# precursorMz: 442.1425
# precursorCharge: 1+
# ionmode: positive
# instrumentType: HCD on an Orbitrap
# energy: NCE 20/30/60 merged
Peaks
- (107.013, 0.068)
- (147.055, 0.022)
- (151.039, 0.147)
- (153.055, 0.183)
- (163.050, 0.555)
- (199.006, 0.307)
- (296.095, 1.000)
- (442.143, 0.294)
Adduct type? [M+H]+. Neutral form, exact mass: 441.1358. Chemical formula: C22H23N3O5S. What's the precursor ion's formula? C22H24N3O5S+. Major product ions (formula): 296.095 C14H18NO4S+; 199.006 C8H7O4S+; 107.013 C6H3O2+. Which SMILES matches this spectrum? O=c1c2ccccc2ncn1CC1CCN(S(=O)(=O)c2ccc3c(c2)OCCO3)CC1.
